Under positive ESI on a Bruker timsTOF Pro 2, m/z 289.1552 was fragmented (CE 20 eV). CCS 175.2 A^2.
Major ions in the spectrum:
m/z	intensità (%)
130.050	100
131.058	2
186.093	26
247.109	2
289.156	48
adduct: [M+H]+
formula: C16H20N2O3
fragments: 186.093 C12H12NO+; 130.050 C5H8NO3+
groups: amide, alcohol, benzene ring, indole, pyrrolidine
smiles: CC(C)c1ccc2cc(C(=O)N3CC(O)C(O)C3)[nH]c2c1
